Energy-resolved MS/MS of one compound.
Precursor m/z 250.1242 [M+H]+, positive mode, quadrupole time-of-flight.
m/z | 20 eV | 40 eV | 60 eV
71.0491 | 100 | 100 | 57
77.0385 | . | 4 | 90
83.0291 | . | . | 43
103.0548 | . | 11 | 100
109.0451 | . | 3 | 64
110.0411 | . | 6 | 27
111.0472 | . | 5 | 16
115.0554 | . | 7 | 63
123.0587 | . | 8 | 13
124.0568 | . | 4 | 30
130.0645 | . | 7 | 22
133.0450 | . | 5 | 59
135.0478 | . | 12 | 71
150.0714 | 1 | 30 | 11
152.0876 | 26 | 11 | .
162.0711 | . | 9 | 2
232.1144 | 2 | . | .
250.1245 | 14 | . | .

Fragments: 152.0876 C9H11FN+; 150.0714 C9H9FN+; 135.0478 C8H6FN+; 133.0450 C9H6F+; 130.0645 C9H8N+; 124.0568 C7H7FN+; 111.0472 C6H6FN+; 110.0411 C6H5FN+
Formula: C14H16FNO2
Smiles: Fc1cc(NC(=O)C2CCCO2)ccc1C1CC1
